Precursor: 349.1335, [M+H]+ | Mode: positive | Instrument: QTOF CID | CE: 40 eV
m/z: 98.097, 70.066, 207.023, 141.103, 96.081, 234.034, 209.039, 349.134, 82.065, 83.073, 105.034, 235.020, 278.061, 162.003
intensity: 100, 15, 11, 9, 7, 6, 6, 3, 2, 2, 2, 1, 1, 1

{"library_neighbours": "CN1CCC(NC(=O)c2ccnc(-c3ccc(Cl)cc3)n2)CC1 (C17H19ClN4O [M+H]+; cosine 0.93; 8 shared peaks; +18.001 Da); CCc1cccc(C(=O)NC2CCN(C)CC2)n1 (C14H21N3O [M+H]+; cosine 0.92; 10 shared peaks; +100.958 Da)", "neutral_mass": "348.1256", "formula": "C16H20N4O3S", "fragments": "207.023 C9H7N2O2S+; 141.103 C7H13N2O+; 98.097 C6H12N+; 96.081 C6H10N+; 70.066 C4H8N+", "smiles": "c1ccc(S(N)(=O)=O)c2ccnc(C(=O)NC3CCN(C)CC3)c12"}
